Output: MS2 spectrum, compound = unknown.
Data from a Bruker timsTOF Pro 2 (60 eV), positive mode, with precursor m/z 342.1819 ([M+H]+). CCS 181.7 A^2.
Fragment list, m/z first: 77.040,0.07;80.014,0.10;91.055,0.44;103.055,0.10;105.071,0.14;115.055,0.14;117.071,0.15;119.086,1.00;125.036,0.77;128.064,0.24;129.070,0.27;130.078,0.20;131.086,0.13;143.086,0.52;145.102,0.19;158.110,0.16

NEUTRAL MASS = 341.1739
FRAGMENTS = 143.086 C11H11+; 125.036 C5H5N2O2+; 119.086 C9H11+
DIAGNOSTIC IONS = 91.055 = benzyl/tropylium
FORMULA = C19H23N3O3
RDBE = 10
GROUPS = carboxylic acid, amide, benzene ring, piperidine, pyrazole
SMILES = Cc1cccc(C2CCCCN2C(=O)Cn2cc(C(=O)O)cn2)c1C
